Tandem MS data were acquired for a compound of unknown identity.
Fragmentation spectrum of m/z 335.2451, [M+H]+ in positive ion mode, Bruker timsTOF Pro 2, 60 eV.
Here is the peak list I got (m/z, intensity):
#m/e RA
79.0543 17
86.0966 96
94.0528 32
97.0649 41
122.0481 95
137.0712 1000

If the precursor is [M+H]+, then M = 335.2451 - 1.0073 = 334.2378 Da.
The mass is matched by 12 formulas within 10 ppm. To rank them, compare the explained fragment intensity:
C18H30N4O2 +2.8 ppm, 100%
C13H31ClN8 +5.4 ppm, 96%
C13H28F2N8 -8.0 ppm, 93%
C11H30N10S +0.8 ppm, 22%
C18H30N4O2 accounts for the largest share of fragment intensity and is selected (+2.8 ppm, RDBE 6).
With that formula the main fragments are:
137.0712 C7H9N2O+, loss of C11H22N2O
122.0481 C6H6N2O+, loss of C12H25N2O
97.0649 C6H9O+, loss of C12H22N4O
94.0528 C5H6N2+, loss of C13H25N2O2
86.0966 C5H12N+, loss of C13H19N3O2
Fragment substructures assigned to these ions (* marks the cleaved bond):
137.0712 *C(=O)c1cc(C(C)C)[nH]n1
97.0649 *CC1(*)CCOCC1
86.0966 *N1CCCCC1
Identified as CC(C)c1cc(C(=O)NCC2(N3CCCCC3)CCOCC2)n[nH]1 (molecular formula C18H30N4O2).
